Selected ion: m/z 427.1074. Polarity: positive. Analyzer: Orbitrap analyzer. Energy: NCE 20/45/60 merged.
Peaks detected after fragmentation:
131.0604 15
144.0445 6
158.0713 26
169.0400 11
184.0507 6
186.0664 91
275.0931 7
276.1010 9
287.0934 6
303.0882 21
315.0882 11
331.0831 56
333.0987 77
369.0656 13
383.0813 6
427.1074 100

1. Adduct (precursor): [M+H]+
2. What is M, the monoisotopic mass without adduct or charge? 426.0998
3. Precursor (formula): C20H19N4O5S+
4. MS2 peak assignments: 383.0813 C18H15N4O4S+, 369.0656 C17H13N4O4S+, 333.0987 C18H13N4O3+, 331.0831 C18H11N4O3+, 315.0882 C18H11N4O2+, 303.0882 C17H11N4O2+, 287.0934 C17H11N4O+
5. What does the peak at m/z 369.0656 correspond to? C17H13N4O4S+
6. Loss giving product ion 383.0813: C2H4O
7. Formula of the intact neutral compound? C20H18N4O5S
8. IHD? 14
9. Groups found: methoxy; benzene ring; pyrazole; pyrimidine
10. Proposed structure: COc1cccc(-c2nc3c(c(S(C)(=O)=O)nn3-c3ccccc3)c(=O)[nH]2)c1OC
11. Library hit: 6-(2,3-dimethoxyphenyl)-3-(methylsulfonyl)-1-phenyl-1,5-dihydro-4H-pyrazolo[3,4-d]pyrimidin-4-one
